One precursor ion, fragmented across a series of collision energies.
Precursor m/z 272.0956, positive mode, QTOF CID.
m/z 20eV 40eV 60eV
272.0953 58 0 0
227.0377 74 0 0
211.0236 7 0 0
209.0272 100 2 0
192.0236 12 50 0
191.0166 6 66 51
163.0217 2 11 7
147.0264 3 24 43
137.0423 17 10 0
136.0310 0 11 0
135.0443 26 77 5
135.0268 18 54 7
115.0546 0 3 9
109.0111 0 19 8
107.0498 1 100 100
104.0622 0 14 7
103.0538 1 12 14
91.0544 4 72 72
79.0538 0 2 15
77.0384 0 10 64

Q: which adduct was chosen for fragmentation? [M+H]+
Top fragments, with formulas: 227.0377 C10H11O4S+; 209.0272 C10H9O3S+; 192.0236 C10H8O2S+; 191.0166 C10H7O2S+; 163.0217 C9H7OS+; 147.0264 C9H7S+; 137.0423 C8H9S+; 135.0268 C8H7S+
Which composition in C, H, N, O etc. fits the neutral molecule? C12H17NO4S
What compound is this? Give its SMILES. O=S(=O)(c1cc(C(=O)O)ccc1C(C)C)N(C)C
